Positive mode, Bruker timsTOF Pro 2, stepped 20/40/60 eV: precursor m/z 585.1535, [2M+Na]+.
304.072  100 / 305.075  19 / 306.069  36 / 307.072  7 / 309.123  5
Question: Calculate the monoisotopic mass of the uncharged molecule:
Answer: 281.0819
Question: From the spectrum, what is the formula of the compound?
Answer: C14H16ClNO3
